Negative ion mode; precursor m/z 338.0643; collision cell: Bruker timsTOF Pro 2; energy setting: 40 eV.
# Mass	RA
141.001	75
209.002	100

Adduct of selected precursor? [M-H]-
Neutral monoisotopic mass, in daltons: 339.0711
So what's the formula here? C14H17N3O3S2
Q: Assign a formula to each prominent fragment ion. 141.001 C6H5O2S-
Equivalents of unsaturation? 8
Which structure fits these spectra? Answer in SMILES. CCC(CC)c1nnc(NC(=O)c2ccc(C(=O)OC)s2)s1
